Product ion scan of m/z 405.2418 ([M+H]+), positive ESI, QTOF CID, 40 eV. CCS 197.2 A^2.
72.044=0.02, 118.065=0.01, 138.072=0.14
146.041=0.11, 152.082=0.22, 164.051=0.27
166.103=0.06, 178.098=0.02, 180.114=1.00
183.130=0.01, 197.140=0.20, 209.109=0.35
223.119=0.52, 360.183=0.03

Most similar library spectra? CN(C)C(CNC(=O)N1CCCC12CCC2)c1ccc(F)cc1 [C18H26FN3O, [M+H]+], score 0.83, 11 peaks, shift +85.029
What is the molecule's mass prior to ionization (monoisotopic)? 404.2336
From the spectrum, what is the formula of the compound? C20H29FN6O2
Assign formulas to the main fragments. 223.119 C10H15N4O2+; 209.109 C11H14FN2O+; 197.140 C9H17N4O+; 164.051 C9H7FNO+; 138.072 C8H9FN+
Deduced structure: CN(C)C(CNC(=O)NCCCn1nc2n(c1=O)CCCC2)c1cccc(F)c1
